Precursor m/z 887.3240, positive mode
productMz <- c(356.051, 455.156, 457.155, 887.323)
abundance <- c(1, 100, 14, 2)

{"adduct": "[2M+Na]+", "neutral_mass": "432.1654", "formula": "C21H28N4O2S2", "instrument": "Bruker timsTOF Pro 2", "collision_energy": "stepped 20/40/60 eV", "ccs": "286.8"}
